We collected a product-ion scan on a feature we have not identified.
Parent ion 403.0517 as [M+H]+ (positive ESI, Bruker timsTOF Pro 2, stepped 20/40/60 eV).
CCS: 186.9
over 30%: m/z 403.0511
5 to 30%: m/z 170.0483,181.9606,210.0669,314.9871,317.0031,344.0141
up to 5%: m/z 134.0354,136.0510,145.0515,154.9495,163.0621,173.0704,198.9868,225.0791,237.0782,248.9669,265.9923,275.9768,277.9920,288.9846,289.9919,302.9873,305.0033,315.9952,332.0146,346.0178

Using [M+H]+, the arithmetic 403.0517 - 1.0073 gives 402.0444 Da for M.
Allowing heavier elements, C16H15BrN6O2 fits at +1.1 ppm (RDBE 12).
Breaking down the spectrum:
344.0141 C14H11BrN5O+, loss of C2H5NO
332.0146 C13H11BrN5O+, loss of C3H5NO
314.9871 C13H8BrN4O+, loss of C3H8N2O
170.0483 C8H4N5+, loss of C8H12BrNO2
136.0510 C6H6N3O+, loss of C10H10BrN3O
We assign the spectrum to 2-(4-{[6-(2-bromophenoxy)pyrimidin-4-yl]amino}-1H-pyrazol-1-yl)-N-methylacetamide, formula C16H15BrN6O2, SMILES n1cnc(Oc2ccccc2Br)cc1Nc1cnn(CC(=O)NC)c1.
